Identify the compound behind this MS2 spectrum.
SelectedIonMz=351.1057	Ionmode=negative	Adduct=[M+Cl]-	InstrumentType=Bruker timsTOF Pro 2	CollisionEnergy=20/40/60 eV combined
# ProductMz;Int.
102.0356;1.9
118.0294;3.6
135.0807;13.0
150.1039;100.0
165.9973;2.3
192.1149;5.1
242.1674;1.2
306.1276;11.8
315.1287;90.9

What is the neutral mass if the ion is [M+Cl]-? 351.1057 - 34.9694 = 316.1363 Da.
The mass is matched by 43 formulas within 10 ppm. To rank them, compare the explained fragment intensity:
C16H20N4OS +1.6 ppm, 100%
C13H21FN4O2S -2.0 ppm, 100%
C14H25N2O2PS -3.6 ppm, 100%
Coverage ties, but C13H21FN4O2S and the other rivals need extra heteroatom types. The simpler C16H20N4OS is right (+1.6 ppm; RDBE 9).
Fragment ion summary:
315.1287 C16H19N4OS-, loss of hydrogen chloride (ClH)
192.1149 C10H14N3O-, loss of C6H6ClNS
150.1039 C8H12N3-, loss of C8H8ClNOS
Interpreted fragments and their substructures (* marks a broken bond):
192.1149 *CC(=O)Nc1c2c(nn1C)CCCC2
150.1039 *Nc1c2c(nn1C)CCCC2
We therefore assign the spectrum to Cn1nc2c(c1NC(=O)CSCc1ccccn1)CCCC2, a compound of formula C16H20N4OS.
